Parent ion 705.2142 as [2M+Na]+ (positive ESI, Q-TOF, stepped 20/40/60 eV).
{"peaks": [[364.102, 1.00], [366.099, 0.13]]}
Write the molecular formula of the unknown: C16H23NO3S2
